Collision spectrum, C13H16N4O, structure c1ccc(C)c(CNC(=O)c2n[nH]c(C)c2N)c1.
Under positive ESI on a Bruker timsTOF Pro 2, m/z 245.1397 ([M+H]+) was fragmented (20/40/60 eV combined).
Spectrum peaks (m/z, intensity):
mz_array <- c(77.0389, 79.0544, 103.0543, 105.0702, 124.0509)
intensity_array <- c(21, 13, 9, 100, 4)
annotation <- c("C6H5+", "C6H7+", "C8H7+", "C8H9+", "C5H6N3O+")
